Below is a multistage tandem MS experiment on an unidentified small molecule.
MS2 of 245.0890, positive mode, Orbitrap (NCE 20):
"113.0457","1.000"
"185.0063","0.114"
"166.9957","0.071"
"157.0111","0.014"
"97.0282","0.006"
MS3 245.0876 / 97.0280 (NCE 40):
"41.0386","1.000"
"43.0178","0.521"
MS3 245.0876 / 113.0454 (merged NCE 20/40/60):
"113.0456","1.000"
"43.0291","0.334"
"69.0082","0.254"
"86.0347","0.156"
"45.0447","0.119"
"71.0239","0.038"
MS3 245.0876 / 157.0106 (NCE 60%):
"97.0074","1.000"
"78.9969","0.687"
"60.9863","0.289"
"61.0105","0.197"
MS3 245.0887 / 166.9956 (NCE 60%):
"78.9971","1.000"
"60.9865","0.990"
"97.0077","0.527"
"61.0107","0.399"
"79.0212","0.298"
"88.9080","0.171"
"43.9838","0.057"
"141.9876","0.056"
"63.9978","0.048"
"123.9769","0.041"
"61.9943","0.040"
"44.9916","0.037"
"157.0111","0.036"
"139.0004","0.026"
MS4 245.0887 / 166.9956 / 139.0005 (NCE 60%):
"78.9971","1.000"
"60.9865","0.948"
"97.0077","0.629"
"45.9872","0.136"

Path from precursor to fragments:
C8H13N4O5+, minus C3H8N4O3 gives C5H5O2+
C8H13N4O5+, minus C5H8O4 gives C3H5N4O+
{"adduct": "[M+H]+", "formula": "C8H12N4O5", "np_class": "Carbohydrates; Nucleosides; Purine nucleos(t)ides", "smiles": "OC1C(O)C(CO)OC1n1cnc(N)nc1=O", "name": "5-azacytidine"}
